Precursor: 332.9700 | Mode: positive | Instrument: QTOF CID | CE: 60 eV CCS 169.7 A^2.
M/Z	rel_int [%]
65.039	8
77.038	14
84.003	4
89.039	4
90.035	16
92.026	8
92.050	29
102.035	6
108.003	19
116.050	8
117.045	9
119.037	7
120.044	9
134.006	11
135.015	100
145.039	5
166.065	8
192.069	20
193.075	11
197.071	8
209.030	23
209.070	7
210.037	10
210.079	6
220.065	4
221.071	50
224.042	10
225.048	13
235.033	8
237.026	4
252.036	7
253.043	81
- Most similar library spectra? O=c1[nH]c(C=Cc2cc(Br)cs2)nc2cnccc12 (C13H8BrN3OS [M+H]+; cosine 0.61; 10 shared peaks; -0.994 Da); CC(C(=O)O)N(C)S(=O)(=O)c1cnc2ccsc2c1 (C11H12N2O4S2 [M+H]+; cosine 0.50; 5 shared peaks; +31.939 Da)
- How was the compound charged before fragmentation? [M+H]+
- Exact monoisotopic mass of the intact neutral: 331.9619
- Which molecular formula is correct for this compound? C14H9BrN2OS
- Count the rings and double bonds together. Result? 11
- Inferred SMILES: O=c1[nH]c(C=Cc2cc(Br)cs2)nc2ccccc12
- Name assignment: 2-[2-(4-bromothiophen-2-yl)ethenyl]-3,4-dihydroquinazolin-4-one
